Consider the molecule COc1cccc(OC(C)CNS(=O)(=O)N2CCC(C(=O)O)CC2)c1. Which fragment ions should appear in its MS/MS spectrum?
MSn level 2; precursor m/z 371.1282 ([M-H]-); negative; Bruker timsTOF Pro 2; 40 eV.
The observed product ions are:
```text
79.9575(3) O3S-,
108.0221(34) C6H4O2-,
123.0459(68) C7H7O2-,
128.0721(100) C6H10NO2-,
148.0442(3) C5H10NO2S-,
190.0178(2) C6H8NO4S-,
203.0861(3) C8H15N2O2S-,
247.0762(14) C9H15N2O4S-
```
